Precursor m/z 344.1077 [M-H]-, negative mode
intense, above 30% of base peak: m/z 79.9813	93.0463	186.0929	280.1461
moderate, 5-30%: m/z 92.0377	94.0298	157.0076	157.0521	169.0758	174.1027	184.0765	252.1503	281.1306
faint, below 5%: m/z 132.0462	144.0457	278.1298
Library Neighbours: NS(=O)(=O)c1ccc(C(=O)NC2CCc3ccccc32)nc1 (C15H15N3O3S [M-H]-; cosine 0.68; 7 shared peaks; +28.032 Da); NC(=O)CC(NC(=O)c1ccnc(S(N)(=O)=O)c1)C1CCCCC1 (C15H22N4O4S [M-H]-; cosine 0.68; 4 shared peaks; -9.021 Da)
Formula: C17H19N3O3S
Fragments: 186.0929 C12H12NO-, 169.0758 C11H9N2-, 157.0076 C5H5N2O2S-, 93.0463 C5H5N2-, 92.0377 C5H4N2-, 79.9813 H2NO2S-
Smiles: NS(=O)(=O)c1cc(C(=O)N2CCCCC2c2ccccc2)ccn1
Instrument: Bruker timsTOF Pro 2
Collision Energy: 40 eV
Ccs: 187.6
